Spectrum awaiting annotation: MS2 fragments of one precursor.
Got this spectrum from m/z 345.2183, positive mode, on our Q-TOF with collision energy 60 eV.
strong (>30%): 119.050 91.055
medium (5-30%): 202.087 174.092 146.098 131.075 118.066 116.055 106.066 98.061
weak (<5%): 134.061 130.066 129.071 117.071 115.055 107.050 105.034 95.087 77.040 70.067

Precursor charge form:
[M+H]+
Formula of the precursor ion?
C20H29N2O3+
Determine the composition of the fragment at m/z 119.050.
C8H7O+
Deduce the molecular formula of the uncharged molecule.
C20H28N2O3
Top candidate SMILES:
COCCC1(CNC(=O)c2cccc(CN3CCCC3=O)c2)CCC1
